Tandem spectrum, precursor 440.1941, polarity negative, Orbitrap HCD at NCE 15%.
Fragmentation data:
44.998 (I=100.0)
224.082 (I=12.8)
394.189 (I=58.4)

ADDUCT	[M+HCOO]-
FORMULA	C21H25N5O3
NAME	N-[3-(MORPHOLIN-4-YL)PROPYL]-2-{2-OXO-3-PHENYL-1H,2H,3H-IMIDAZO[4,5-B]PYRIDIN-1-YL}ACETAMIDE
SMILES	O=C(Cn1c(=O)n(-c2ccccc2)c2ncccc21)NCCCN1CCOCC1
